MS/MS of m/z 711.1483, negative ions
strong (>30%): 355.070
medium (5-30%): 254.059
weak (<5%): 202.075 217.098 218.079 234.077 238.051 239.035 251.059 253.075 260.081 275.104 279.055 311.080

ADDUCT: [2M-H]-
FORMULA: C15H17ClN2O6
FRAGMENTS: 355.070 C15H16ClN2O6-, 311.080 C14H16ClN2O4-, 254.059 C12H13ClNO3-
SMILES: COc1cc(C(=O)N2CCCC2C(=O)O)cc(Cl)c1OCC(N)=O
INSTRUMENT: Bruker timsTOF Pro 2
COLLISION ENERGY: stepped 20/40/60 eV
CCS: 246.1
